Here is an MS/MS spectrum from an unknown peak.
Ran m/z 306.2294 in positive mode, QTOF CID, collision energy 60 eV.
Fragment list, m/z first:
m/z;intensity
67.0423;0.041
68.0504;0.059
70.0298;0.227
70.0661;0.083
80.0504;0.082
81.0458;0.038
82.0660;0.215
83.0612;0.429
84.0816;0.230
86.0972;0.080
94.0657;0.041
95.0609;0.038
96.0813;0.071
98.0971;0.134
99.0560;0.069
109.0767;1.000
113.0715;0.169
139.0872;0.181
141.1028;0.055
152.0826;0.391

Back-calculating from [M+H]+, 306.2294 - 1.0073 yields a neutral mass of 305.2221 Da.
7 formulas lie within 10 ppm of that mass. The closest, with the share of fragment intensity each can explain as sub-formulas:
C16H27N5O +1.8 ppm, 100%
C13H28FN5O2 -1.9 ppm, 55%
C16H35NS2 +3.4 ppm, 15%
C14H32N3O2P -3.6 ppm, 51%
C13H31N5OS -9.2 ppm, 51%
Note: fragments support C16H27N5O best. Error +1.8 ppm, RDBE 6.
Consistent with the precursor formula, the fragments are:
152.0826 C7H10N3O+, loss of C9H18N2
109.0767 C6H9N2+, loss of C10H19N3O
84.0816 C5H10N+, loss of C11H18N4O
83.0612 C4H7N2+, loss of C12H21N3O
70.0298 C3H4NO+, loss of C13H24N4
Compound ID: 4-cyclopropyl-6-methyl-N-[2-(4-methyl-1H-pyrazol-1-yl)ethyl]-1,4-diazepane-1-carboxamide; molecular formula C16H27N5O; SMILES Cc1cnn(CCNC(=O)N2CCN(C3CC3)CC(C)C2)c1
